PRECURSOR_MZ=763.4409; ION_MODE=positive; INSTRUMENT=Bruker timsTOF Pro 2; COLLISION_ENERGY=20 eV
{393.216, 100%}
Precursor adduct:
[2M+Na]+
Neutral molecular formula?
C22H30N2O3
Key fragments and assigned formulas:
393.216 C22H30N2NaO3+
